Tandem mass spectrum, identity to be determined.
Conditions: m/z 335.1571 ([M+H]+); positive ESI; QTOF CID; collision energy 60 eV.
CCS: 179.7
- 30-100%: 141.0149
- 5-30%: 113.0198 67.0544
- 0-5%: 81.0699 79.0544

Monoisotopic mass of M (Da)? 334.1493. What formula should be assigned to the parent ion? C18H21F2N2O2+. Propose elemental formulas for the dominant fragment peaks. 141.0149 C7H3F2O+, 113.0198 C6H3F2+, 81.0699 C6H9+, 79.0544 C6H7+, 67.0544 C5H7+. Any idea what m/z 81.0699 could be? C6H9+. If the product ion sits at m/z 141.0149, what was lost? C11H18N2O. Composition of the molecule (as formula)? C18H20F2N2O2. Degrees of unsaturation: 9. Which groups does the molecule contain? amide; benzene ring; piperazine; aryl fluoride. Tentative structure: O=C(CC1C=CCC1)N1CCN(C(=O)c2ccc(F)cc2F)CC1.
